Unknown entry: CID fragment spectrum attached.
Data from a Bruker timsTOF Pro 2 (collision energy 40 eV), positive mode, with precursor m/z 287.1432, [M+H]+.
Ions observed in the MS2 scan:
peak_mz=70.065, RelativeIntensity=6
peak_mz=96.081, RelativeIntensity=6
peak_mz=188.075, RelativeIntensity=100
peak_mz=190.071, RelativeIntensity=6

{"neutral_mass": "286.1351", "precursor_ion": "C13H23N2O3S+", "fragments": "188.075 C8H14NO2S+, 96.081 C6H10N+, 70.065 C4H8N+", "diagnostic_ions": "70.065 = pyrrolinium (proline/pyrrolidine immonium)", "formula": "C13H22N2O3S", "rdbe": "4", "smiles": "O=C(C1CCCN1C1CCS(=O)(=O)C1)N1CCCC1"}
